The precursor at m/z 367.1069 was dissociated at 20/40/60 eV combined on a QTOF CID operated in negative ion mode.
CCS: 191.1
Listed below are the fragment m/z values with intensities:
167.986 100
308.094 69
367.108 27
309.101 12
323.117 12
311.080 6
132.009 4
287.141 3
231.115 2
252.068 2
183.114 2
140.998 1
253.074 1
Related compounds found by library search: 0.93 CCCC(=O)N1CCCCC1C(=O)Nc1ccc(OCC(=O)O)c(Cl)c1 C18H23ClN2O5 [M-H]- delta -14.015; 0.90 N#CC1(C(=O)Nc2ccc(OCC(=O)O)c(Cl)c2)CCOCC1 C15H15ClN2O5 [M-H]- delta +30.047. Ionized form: [M-H]-. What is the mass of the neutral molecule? 368.1139. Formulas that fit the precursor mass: C17H21ClN2O5 (+0.8 ppm), C11H22F2O11 (+3.1 ppm), C16H21F4O3P (-6.2 ppm), C8H17F5N8OS (-6.6 ppm), C21H21O4P (-9.7 ppm); 122 CHNOPSFCl formulas within 10 ppm. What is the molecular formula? C17H21ClN2O5. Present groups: carboxylic acid, amide, benzene ring, piperidine, aryl chloride. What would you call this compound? 2-[2-chloro-4-(1-propanoylpiperidine-2-amido)phenoxy]acetic acid. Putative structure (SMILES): CCC(=O)N1CCCCC1C(=O)Nc1ccc(OCC(=O)O)c(Cl)c1.
